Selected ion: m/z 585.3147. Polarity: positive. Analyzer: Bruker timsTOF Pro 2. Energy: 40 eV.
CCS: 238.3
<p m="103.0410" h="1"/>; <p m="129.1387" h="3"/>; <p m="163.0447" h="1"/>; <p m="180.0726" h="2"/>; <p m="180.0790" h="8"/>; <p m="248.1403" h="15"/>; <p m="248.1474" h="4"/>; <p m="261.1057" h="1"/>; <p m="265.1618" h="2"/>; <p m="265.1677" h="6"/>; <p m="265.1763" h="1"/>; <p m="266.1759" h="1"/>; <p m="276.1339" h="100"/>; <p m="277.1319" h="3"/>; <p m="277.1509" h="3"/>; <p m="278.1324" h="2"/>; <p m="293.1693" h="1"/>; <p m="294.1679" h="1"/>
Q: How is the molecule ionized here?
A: [2M+H]+
Q: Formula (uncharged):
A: C14H20N4O3
Q: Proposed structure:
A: CC(C)CC1C(=O)NCCN1C(=O)c1cc(C(N)=O)c[nH]1
